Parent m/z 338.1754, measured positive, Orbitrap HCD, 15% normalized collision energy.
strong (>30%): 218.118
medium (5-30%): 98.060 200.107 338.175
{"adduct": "[M+H]+", "neutral_mass": "337.1678", "formula": "C21H23NO3", "smiles": "CN1C(CC(=O)c2ccccc2)CC(O)C1CC(=O)c1ccccc1"}
